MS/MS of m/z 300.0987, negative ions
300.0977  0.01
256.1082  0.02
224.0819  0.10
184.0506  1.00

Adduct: [M-H]-
Formula: C15H15N3O4
Precursor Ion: C15H14N3O4-
Rdbe: 10
Smiles: COCCCn1c(C(=O)O)cc2c(=O)n3ccccc3nc21
Instrument: Orbitrap ID-X
Collision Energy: NCE 20%
